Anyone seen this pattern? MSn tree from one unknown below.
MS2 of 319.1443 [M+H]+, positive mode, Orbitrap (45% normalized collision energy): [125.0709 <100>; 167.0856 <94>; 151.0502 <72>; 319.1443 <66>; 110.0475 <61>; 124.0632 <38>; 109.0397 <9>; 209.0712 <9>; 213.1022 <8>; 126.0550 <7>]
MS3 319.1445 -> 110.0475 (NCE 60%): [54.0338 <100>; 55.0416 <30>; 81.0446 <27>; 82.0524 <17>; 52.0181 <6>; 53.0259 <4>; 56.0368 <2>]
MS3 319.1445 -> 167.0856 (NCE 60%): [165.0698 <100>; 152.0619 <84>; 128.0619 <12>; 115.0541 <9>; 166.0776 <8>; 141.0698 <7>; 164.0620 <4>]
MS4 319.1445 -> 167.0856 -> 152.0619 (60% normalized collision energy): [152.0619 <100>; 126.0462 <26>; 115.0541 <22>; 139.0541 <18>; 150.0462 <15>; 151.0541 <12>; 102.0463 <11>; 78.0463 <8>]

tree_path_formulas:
C20H19N2O2+ -(C15H13O)-> C5H6N2O+
C20H19N2O2+ -(C7H8N2O2)-> C13H11+ -(CH3)-> C12H8+
formula: C20H18N2O2
smiles: COc1ccc(NC(=O)C(c2ccccc2)c2ccccc2)cn1
